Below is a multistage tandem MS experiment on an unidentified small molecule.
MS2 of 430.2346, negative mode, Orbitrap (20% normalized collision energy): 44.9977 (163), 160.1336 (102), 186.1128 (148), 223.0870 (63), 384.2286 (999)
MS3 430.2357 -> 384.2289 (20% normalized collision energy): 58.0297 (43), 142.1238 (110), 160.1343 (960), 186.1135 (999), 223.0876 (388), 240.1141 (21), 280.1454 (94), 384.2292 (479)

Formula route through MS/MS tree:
C23H32N3O5- -(CH2O2)-> C22H30N3O3-
Question: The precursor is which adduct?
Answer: [M+HCOO]-
Question: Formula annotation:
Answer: C22H31N3O3
Question: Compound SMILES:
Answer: CC(NC(=O)NC(CO)CC(O)C(C)(C)C)c1ccc(-c2ccncc2)cc1
